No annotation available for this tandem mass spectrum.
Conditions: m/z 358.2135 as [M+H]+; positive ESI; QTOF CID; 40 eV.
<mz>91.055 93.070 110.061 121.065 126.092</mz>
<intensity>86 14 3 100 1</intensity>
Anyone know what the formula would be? C20H27N3O3. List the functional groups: methoxy; urea; benzene ring. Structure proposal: CCc1noc(CC)c1CNC(=O)N(Cc1ccccc1OC)C1CC1.
